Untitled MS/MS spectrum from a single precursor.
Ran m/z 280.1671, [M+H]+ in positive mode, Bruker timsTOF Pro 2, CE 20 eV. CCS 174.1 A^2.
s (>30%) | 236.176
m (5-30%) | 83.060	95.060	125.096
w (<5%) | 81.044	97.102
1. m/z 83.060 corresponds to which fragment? C4H7N2+
2. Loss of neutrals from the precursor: CO2 (carbon dioxide) to 236.176
3. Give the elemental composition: C14H21N3O3
4. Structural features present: carboxylic acid, amide, pyrazole
5. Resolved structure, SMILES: Cn1nccc1C(NC(=O)C1CC1C(C)(C)C)C(=O)O
6. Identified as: rac-2-{[(1R,2R)-2-tert-butylcyclopropyl]formamido}-2-(1-methyl-1H-pyrazol-5-yl)acetic acid
